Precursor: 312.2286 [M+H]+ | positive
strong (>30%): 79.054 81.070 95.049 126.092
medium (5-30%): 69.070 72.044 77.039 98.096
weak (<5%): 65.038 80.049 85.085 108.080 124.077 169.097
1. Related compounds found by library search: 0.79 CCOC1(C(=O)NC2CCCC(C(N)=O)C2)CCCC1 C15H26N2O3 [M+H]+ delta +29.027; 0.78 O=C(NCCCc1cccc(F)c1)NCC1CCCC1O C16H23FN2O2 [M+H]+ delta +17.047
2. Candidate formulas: C16H29N3O3 (+1.4 ppm), C13H30FN3O4 (-2.3 ppm), C10H30N7O2P (+4.7 ppm); 11 CHNOPSFCl formulas within 10 ppm
3. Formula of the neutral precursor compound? C16H29N3O3
4. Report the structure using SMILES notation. CN(C)C(=O)C1(CNC(=O)NC2(CO)CCCC2)CCCC1
5. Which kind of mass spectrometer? Bruker timsTOF Pro 2
6. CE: 60 eV
7. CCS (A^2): 175.7
